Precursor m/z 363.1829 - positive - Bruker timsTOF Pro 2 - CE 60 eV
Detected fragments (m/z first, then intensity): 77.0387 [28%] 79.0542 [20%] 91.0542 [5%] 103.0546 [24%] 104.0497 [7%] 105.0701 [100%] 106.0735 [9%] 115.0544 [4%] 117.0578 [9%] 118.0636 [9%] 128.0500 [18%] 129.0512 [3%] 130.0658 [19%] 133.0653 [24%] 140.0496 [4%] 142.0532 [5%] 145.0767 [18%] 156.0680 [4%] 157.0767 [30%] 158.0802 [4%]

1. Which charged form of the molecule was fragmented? [M+H]+
2. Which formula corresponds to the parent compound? C21H22N4O2
3. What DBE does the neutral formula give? 13
4. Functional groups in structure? urea; benzene ring; pyrazole
5. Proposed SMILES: CN(Cc1cnn(-c2ccccc2)c1)C(=O)NC1CCOc2ccccc21
